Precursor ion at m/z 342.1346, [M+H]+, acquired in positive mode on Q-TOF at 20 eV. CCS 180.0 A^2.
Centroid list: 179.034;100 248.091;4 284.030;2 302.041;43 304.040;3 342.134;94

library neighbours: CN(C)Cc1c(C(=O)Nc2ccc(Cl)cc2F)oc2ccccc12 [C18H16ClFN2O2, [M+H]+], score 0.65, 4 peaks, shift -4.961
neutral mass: 341.1263
formula: C19H19NO5
precursor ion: C19H20NO5+
fragments: 248.091 C13H14NO4+; 179.034 C9H7O4+
smiles: O=C(O)COc1cccc(C(=O)N2CCC(Oc3ccccc3)C2)c1
